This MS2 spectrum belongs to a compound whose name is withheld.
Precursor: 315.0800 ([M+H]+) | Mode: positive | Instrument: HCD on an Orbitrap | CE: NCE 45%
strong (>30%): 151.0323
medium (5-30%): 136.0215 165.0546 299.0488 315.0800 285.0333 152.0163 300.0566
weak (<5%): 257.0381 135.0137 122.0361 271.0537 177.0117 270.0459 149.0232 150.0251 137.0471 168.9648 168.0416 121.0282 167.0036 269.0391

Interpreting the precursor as [M+H]+ gives M = 315.0800 - 1.0073, i.e. 314.0727 Da.
35 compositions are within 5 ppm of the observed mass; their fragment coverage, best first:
C16H14N2O3S +0.7 ppm, 99%
C13H15FN2O4S -3.0 ppm, 96%
C14H16F2N2S2 +1.4 ppm, 89%
C9H14N8OS2 -1.5 ppm, 83%
Taking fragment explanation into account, C16H14N2O3S ranks highest (+0.7 ppm; RDBE 11).
Assigned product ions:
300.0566 C15H12N2O3S+, loss of a methyl radical (CH3)
299.0488 C15H11N2O3S+, loss of CH4
285.0333 C14H9N2O3S+, loss of C2H6
257.0381 C13H9N2O2S+, loss of C3H6O
165.0546 C9H9O3+, loss of C7H6N2S
151.0323 C7H7N2S+, loss of C9H8O3
136.0215 C7H6NS+, loss of C9H9NO3
135.0137 C7H5NS+, loss of C9H10NO3
Assign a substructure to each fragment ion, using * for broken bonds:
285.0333 *Oc1cccc(C(=O)Nc2ccc3ncsc3c2)c1O*
165.0546 *C(=O)c1cccc(OC)c1OC
151.0323 *Nc1ccc2ncsc2c1
136.0215 *c1ccc2ncsc2c1
All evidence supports C16H14N2O3S with the connectivity COc1cccc(C(=O)Nc2ccc3ncsc3c2)c1OC.
